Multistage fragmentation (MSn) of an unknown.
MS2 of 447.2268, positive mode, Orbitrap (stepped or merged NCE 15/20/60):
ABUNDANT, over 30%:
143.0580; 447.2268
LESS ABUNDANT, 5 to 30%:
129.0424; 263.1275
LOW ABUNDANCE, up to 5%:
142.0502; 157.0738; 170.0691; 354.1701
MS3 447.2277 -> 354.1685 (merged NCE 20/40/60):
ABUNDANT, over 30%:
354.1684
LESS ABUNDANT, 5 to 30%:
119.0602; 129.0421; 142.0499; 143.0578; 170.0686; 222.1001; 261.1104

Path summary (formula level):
C26H28N6Na+ -(C6H7N)-> C20H21N5Na+
adduct: [M+Na]+
formula: C26H28N6
smiles: c1ccc(CN(CCN(Cc2ccccn2)Cc2ccccn2)Cc2ccccn2)nc1
name: TPEN
